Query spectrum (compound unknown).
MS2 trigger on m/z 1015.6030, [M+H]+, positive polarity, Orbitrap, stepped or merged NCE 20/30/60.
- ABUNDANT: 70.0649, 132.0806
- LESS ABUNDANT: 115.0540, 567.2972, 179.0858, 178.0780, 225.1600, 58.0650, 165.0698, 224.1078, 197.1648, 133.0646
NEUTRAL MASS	1014.5943
PRECURSOR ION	C58H79N8O8+
FRAGMENTS	567.2972 C34H39N4O4+; 225.1600 C12H21N2O2+; 70.0649 C4H8N+
DIAGNOSTIC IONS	70.0649 = pyrrolinium (proline/pyrrolidine immonium)
FORMULA	C58H78N8O8
RDBE	24
GROUPS	amide, secondary amine, benzene ring, pyrrolidine, alkyne
SMILES	CNC(C)C(=O)NC(C(=O)N1CCCC1C(=O)NC1c2ccccc2CC1OCC#CC#CCOC1Cc2ccccc2C1NC(=O)C1CCCN1C(=O)C(NC(=O)C(C)NC)C1CCCCC1)C1CCCCC1
